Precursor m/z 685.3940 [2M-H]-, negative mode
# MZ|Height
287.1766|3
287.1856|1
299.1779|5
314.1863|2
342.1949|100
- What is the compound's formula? C18H25N5O2
- Assign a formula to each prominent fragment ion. 342.1949 C18H24N5O2-
- What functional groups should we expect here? amide, benzene ring
- Assigned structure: C1(OC(C)C(=O)Nc2ccc(Cc3nnn[nH]3)cc2)CCCCCC1
- Instrument: Bruker timsTOF Pro 2
- Collision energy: stepped 20/40/60 eV
- Collision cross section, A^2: 257.8
